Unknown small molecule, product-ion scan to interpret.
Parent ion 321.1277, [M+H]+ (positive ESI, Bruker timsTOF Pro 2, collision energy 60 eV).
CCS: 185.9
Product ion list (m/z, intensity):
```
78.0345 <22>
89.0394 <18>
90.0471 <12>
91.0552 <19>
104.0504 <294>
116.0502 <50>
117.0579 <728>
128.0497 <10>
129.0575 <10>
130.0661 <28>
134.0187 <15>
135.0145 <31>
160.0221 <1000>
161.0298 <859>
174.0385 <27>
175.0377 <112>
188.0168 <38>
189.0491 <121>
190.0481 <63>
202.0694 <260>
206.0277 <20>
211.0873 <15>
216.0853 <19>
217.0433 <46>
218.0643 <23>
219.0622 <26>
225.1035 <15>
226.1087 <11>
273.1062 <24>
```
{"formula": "C16H20N2O3S", "name": "N-[3-hydroxy-2-(hydroxymethyl)-2-methylpropyl]-N-methyl-5-(pyridin-3-yl)thiophene-2-carboxamide", "smiles": "CN(CC(C)(CO)CO)C(=O)c1ccc(-c2cccnc2)s1"}
